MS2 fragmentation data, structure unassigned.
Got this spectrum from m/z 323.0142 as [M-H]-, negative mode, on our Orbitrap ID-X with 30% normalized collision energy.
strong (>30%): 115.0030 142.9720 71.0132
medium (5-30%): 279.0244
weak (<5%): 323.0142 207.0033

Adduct [M-H]- -> M = 323.0142 + 1.0073 = 324.0215 Da
Taking C15H13ClO4S from the 55 candidates at 5 ppm (-2.6 ppm error, RDBE 9).
Annotated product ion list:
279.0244 C14H12ClO2S-, loss of carbon dioxide (CO2)
142.9720 C6H4ClS-, loss of C9H8O4
71.0132 C3H3O2-, loss of C12H9ClO2S
This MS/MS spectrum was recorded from O=C1OC2C3CC(C2Sc2ccc(Cl)cc2)C(C(=O)O)C13, which has the formula C15H13ClO4S.
